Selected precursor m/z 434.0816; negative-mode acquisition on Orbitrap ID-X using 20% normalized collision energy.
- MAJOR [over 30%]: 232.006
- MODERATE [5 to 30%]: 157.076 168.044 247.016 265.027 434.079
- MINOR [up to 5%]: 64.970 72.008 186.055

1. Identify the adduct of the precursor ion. [M-H]-
2. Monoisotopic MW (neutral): 435.0889
3. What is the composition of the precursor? C22H16N3O5S-
4. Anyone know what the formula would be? C22H17N3O5S
5. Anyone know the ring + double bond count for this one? 16
6. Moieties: carboxylic acid, lactam, sulfonamide, benzene ring, indole
7. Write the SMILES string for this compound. c1[nH]c2ccccc2c1CC(NS(=O)(=O)c1ccc2c3c(cccc13)C(=O)N2)C(=O)O
8. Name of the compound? N-[(2-oxo-1,2-dihydrobenzo[cd]indol-6-yl)sulfonyl]tryptophan
